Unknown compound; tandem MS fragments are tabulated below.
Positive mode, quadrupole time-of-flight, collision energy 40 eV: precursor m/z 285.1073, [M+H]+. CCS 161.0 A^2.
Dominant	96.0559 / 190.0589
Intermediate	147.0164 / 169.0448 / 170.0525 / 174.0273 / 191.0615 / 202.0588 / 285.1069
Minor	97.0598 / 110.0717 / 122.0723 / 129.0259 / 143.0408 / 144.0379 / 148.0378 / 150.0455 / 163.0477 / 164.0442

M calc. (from [M+H]+): 285.1073 - 1.0073 = 284.1000 Da
For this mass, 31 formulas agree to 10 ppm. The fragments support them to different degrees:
C11H11F3N6 +1.0 ppm, 88%
C8H12F4N6O -3.0 ppm, 81%
C18H14F2O -4.4 ppm, 64%
C8H20N4O3S2 +8.2 ppm, 57%
C13H14F2N2O3 +9.8 ppm, 56%
Final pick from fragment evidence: C11H11F3N6, at +1.0 ppm, RDBE 8.
Major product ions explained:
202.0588 C8H7F3N3+, loss of C3H5N3
190.0589 C7H7F3N3+, loss of C4H5N3
170.0525 C7H6F2N3+, loss of C4H6FN3
147.0164 C5H2F3N2+, loss of C6H10N4
96.0559 C4H6N3+, loss of C7H6F3N3
Output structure Cc1nnc2n1CCN(c1nccc(C(F)(F)F)n1)C2, formula C11H11F3N6.
